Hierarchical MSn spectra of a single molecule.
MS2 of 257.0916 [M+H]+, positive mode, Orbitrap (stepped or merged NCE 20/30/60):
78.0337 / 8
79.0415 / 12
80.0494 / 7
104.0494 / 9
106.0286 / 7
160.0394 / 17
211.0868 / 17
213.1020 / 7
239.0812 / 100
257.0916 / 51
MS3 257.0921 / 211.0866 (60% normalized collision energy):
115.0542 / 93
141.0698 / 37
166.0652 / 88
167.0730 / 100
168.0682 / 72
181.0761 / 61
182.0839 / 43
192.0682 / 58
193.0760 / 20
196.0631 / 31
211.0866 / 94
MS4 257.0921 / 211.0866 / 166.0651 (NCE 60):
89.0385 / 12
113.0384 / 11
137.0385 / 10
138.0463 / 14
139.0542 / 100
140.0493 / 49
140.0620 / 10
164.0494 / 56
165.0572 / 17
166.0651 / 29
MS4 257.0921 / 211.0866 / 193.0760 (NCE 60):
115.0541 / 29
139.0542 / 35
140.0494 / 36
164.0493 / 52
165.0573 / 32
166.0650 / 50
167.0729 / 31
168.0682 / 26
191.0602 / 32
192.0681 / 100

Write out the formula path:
C14H13N2O3+, minus CH2O2 gives C13H11N2O+, minus CH3NO gives C12H8N+
C14H13N2O3+, minus CH2O2 gives C13H11N2O+, minus H2O gives C13H9N2+
Formula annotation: C14H12N2O3
Write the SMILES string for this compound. Cc1cccc(C(=O)O)c1NC(=O)c1ccncc1
